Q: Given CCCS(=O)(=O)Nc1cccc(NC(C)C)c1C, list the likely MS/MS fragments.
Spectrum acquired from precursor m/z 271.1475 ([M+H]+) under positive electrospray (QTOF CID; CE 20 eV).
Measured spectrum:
229.101	100	C10H17N2O2S+
121.076	27	C7H9N2+
122.084	13	C7H10N2+
271.148	7	C13H23N2O2S+
CCS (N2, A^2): 165.6
